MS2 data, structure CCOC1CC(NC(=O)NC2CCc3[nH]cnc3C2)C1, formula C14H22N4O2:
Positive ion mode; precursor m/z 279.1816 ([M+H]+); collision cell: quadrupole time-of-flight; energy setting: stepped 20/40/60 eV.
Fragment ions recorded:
Mass	Abund
77.0395	6
94.0657	13
95.0613	13
99.0811	6
104.0501	7
116.1076	7
119.0609	3
121.0767	34
138.1033	5
164.0827	100
279.1823	35
